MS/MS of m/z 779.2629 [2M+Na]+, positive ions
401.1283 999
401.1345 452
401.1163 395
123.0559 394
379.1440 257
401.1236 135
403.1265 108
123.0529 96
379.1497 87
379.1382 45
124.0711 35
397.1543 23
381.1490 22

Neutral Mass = 378.1362
Formula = C17H22N4O4S
Fragments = 123.0559 C6H7N2O+
Smiles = COc1ccc(S(=O)(=O)N2CCN(C(=O)c3cnn(C)c3C)CC2)cc1
Instrument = Bruker timsTOF Pro 2
Collision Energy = 40 eV
Ccs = 274.0
